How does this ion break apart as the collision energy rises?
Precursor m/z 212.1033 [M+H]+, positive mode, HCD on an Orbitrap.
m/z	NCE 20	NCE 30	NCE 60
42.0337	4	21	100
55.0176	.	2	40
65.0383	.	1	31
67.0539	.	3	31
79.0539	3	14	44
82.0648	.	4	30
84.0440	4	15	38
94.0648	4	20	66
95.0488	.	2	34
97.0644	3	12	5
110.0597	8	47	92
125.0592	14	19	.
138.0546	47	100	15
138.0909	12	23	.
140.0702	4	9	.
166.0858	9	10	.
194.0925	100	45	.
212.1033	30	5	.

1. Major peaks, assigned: 194.0925 C9H12N3O2+, 97.0644 C6H9O+, 95.0488 C6H7O+, 79.0539 C6H7+, 67.0539 C5H7+, 65.0383 C5H5+, 55.0176 C3H3O+
2. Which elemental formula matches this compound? C9H13N3O3
3. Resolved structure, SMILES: Cn1cc(C2OCCCC2C(=O)O)nn1
